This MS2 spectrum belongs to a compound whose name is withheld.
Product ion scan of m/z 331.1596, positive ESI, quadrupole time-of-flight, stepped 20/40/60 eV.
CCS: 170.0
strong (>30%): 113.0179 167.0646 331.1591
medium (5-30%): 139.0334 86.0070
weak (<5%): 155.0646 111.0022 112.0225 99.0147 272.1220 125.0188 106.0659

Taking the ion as [M+H]+, the neutral mass is 331.1596 - 1.0073 = 330.1523 Da.
Taking C17H22N4OS from the 46 candidates at 10 ppm (+2.7 ppm error, RDBE 9).
Identify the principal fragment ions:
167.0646 C8H11N2S+, loss of C9H12N2O
155.0646 C7H11N2S+, loss of C10H12N2O
139.0334 C6H7N2S+, loss of C11H16N2O
113.0179 C4H5N2S+, loss of C13H18N2O
86.0070 C3H4NS+, loss of C14H19N3O
Answer: C17H22N4OS, CNC(=O)Cc1ccc(NC2CCN(c3nccs3)CC2)cc1
